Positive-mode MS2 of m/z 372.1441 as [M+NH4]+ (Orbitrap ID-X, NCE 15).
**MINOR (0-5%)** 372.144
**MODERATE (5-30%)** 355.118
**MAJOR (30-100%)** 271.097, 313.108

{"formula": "C20H18O6", "fragments": "355.118 C20H19O6+; 313.108 C18H17O5+; 271.097 C16H15O4+", "neutral_losses": "H3N (ammonia from the adduct) to 355.118", "class": "Phenylpropanoids and polyketides > Stilbenes", "smiles": "CC(=O)Oc1ccc(C=Cc2cc(OC(C)=O)cc(OC(C)=O)c2)cc1", "name": "triacetylresveratrol"}
